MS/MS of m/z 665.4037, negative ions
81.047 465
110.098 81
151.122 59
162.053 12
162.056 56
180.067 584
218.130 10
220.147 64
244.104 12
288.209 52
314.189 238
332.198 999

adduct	[2M-H]-
neutral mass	333.2052
formula	C18H27N3O3
smiles	CCC(CC)n1nc(C)cc1C(=O)NC1CC2CC(C(=O)O)CC21
name	6-[3-methyl-1-(pentan-3-yl)-1H-pyrazole-5-amido]bicyclo[3.2.0]heptane-3-carboxylic acid
instrument	Bruker timsTOF Pro 2
collision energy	60 eV
ccs	267.1
